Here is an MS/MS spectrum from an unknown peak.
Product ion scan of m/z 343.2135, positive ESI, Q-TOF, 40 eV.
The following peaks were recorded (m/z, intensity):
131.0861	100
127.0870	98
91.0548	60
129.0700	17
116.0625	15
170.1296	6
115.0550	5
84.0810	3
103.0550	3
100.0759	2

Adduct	[M+H]+
Formula	C19H26N4O2
Smiles	CC(NC(=O)NC1CC(c2ccccc2)C1)c1nc(C(C)(C)C)no1
